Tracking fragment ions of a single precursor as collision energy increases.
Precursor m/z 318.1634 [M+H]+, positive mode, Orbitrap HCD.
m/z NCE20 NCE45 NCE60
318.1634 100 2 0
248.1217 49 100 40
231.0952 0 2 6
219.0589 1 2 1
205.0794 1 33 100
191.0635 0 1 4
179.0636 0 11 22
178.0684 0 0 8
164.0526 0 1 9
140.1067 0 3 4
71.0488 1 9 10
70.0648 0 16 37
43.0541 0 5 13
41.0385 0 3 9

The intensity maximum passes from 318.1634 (C17H24N3OS+) at low energy to 205.0794 (C11H13N2S+) at high energy.
Fragment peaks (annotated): 248.1217 C13H18N3S+, 205.0794 C11H13N2S+, 179.0636 C9H11N2S+, 70.0648 C4H8N+, 43.0541 C3H7+. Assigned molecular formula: C17H23N3OS. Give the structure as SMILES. CCCC(=O)N1CCN(c2nc3cc(C)cc(C)c3s2)CC1.
